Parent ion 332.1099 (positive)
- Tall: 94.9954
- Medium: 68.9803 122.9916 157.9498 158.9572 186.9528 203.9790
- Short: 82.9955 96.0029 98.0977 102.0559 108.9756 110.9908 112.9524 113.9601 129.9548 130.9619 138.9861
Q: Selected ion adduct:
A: [M+H]+
Q: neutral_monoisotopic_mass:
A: 331.1024
Q: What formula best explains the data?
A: C13H21N3O3S2
Q: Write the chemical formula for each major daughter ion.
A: 203.9790 C6H6NO3S2+; 186.9528 C6H3O3S2+; 158.9572 C5H3O2S2+; 122.9916 C6H3OS+; 94.9954 C5H3S+
Q: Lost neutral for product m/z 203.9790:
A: C7H16N2
Q: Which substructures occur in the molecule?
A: amide; secondary amine; sulfonamide; piperidine; thiophene
Q: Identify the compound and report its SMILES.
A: CNCC1CCN(C(=O)c2cc(S(N)(=O)=O)c(C)s2)CC1
Q: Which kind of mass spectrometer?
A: Bruker timsTOF Pro 2
Q: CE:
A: 60 eV
Q: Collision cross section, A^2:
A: 194.6
